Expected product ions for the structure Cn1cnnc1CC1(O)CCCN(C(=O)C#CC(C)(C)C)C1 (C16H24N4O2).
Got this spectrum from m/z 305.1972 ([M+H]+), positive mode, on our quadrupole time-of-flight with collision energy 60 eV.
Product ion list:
79.055:999 81.070:537 77.039:365 96.081:113 98.072:102 134.072:96 148.087:84 109.065:79 84.056:45 150.103:45 80.050:36 147.080:36 94.066:33
CCS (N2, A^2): 179.0
